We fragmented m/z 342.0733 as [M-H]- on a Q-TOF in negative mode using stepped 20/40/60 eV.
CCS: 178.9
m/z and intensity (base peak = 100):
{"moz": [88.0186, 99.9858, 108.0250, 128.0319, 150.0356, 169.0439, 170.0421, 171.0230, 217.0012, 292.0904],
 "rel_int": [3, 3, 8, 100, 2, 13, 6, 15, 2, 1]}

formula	C14H15F2N3O3S
smiles	CC(C)c1noc(CS(=O)CC(=O)Nc2cc(F)ccc2F)n1
